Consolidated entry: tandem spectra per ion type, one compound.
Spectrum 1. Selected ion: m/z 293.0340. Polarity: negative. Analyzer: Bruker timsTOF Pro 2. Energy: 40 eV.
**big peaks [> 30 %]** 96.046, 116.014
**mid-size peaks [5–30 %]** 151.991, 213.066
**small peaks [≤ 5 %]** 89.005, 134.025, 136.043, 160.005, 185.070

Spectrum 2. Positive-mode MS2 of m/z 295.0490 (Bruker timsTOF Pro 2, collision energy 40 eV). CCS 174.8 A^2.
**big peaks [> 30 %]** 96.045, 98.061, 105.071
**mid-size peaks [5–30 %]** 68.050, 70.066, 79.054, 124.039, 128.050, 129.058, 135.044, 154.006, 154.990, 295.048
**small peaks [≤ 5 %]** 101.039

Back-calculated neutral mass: 294.0413 from 293.0340 as [M-H]-, 294.0417 from 295.0490 as [M+H]+.
Neutral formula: C13H11ClN2O4
Annotated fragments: from the [M-H]- precursor, 213.066 C12H9N2O2-, 151.991 C7H3ClNO-, 116.014 C7H2NO-, 96.046 C5H6NO-
Identify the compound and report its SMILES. Cc1nc(C)c(C(=O)Nc2ccc(C(=O)O)c(Cl)c2)o1
Record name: 2-chloro-4-(2,4-dimethyl-1,3-oxazole-5-amido)benzoic acid
